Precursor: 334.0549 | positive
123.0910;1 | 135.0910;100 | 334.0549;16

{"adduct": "[M+H]+", "neutral_mass": "333.0477", "formula": "C15H16BrN3O", "smiles": "Cn1nc(CNC(=O)c2cccc(Br)c2)cc1C1CC1", "instrument": "Orbitrap ID-X", "collision_energy": "NCE 20"}
